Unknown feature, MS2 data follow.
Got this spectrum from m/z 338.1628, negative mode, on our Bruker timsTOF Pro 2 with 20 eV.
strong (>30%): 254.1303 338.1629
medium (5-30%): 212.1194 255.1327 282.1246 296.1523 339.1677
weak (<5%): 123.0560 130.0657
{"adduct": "[M-H]-", "formula": "C18H21N5O2", "smiles": "CC(=O)NC1(c2nc(C)no2)CCN(Cc2cccc3cc[nH]c23)C1", "name": "N-{1-[(1H-indol-7-yl)methyl]-3-(3-methyl-1,2,4-oxadiazol-5-yl)pyrrolidin-3-yl}acetamide"}
